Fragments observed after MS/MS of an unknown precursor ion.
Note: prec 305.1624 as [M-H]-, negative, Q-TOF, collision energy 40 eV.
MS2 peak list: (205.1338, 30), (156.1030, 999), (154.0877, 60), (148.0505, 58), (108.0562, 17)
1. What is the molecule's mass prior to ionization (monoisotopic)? 306.1692
2. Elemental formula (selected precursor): C15H21N4O3-
3. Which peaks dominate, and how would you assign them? 156.1030 C8H14NO2-, 154.0877 C8H12NO2-, 148.0505 C7H6N3O-
4. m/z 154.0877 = C8H12NO2-
5. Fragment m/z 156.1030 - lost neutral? C7H7N3O
6. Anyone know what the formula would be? C15H22N4O3
7. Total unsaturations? 7
8. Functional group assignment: carboxylic acid; amide; piperidine
9. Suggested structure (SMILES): C1CCC(CCC(=O)O)CN1C(=O)Cn1cc(C2CC2)nn1
